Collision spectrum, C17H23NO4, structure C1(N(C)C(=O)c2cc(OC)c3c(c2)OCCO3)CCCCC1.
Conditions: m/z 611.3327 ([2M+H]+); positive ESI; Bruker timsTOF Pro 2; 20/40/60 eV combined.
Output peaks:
msms = [(306.171, 999), (224.092, 135), (193.050, 107), (167.071, 163)]
